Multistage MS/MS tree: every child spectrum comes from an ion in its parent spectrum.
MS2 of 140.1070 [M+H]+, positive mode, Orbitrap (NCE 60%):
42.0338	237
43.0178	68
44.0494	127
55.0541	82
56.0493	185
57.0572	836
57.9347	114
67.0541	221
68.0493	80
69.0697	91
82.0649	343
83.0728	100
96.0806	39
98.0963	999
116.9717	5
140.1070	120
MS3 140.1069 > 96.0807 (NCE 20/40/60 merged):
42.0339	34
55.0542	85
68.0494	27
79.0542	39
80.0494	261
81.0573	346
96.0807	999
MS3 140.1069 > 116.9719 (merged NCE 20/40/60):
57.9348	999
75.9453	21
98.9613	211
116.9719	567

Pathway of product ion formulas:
C8H14NO+ -(C2H4O)-> C6H10N+
{"formula": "C8H13NO", "np_class": "Alkaloids / Lysine alkaloids / Piperidine alkaloids", "smiles": "C1(=O)CC2CCC(C1)N2C", "name": "(1R,5S)-8-methyl-8-azabicyclo[3.2.1]octan-3-one", "main_family": "Solanaceae"}
